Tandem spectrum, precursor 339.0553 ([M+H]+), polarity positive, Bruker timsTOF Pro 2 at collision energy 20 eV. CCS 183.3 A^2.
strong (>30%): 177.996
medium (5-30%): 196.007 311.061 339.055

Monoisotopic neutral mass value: 338.0474. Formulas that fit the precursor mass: C16H10N4O3S (+2.0 ppm), C15H15ClN2O3S (-3.5 ppm), C12H13ClF6O2 (-8.3 ppm); 124 CHNOPSFCl formulas within 10 ppm. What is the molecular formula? C16H10N4O3S. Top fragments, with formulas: 311.061 C15H11N4O2S+; 177.996 C8H4NO2S+. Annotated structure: O=C(Nc1cccc(-c2nnco2)c1)c1csc(-c2ccoc2)n1. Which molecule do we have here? 2-(furan-3-yl)-N-[3-(1,3,4-oxadiazol-2-yl)phenyl]-1,3-thiazole-4-carboxamide.
